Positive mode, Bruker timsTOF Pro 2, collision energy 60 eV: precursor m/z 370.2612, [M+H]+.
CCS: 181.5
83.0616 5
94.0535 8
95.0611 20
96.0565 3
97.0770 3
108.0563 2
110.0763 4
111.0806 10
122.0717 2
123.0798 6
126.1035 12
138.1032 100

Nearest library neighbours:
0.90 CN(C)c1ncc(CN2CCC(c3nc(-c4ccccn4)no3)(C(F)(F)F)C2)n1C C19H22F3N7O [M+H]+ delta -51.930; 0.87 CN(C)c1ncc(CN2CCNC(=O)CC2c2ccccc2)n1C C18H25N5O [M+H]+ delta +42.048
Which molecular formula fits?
C21H31N5O
Q: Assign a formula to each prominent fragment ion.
138.1032 C7H12N3+, 126.1035 C6H12N3+, 95.0611 C5H7N2+
Annotated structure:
CN(C)c1ncc(CNC2CCN(C(=O)CCc3ccccc3)CC2)n1C
Structure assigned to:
1-[4-({[2-(dimethylamino)-1-methyl-1H-imidazol-5-yl]methyl}amino)piperidin-1-yl]-3-phenylpropan-1-one
